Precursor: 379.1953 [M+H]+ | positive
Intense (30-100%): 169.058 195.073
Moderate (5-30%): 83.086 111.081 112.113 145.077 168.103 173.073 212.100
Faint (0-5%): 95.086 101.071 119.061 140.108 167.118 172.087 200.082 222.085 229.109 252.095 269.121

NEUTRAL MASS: 378.1867
FORMULA: C19H24F2N4O2
GROUPS: amide; benzene ring; imidazole
SMILES: CC(NC(=O)CNC(=O)C1CCCCC1)c1nc2ccccc2n1C(F)F
NAME: 2-(cyclohexylformamido)-N-{1-[1-(difluoromethyl)-1H-1,3-benzodiazol-2-yl]ethyl}acetamide
INSTRUMENT: Bruker timsTOF Pro 2
COLLISION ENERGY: 40 eV
CCS: 185.9
